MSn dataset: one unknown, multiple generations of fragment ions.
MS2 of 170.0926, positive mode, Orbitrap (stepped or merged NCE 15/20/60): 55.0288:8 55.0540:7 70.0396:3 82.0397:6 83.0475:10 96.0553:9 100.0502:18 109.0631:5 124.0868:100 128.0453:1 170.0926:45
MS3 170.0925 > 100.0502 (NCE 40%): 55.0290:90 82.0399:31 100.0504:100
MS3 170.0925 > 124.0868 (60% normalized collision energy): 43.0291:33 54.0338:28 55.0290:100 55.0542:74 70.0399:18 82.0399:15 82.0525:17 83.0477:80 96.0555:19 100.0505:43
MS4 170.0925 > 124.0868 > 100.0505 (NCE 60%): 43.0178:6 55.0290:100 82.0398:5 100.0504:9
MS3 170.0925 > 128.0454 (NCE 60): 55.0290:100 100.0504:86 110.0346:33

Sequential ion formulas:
C7H12N3O2+ -(C4H6O)-> C3H6N3O+
C7H12N3O2+ -(CH2O2)-> C6H10N3+
C7H12N3O2+ -(C3H6)-> C4H6N3O2+
Adduct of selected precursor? [M+H]+
Provide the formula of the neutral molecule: C7H11N3O2
Structure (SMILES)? CC(C)C(C(=O)O)c1ncn[nH]1
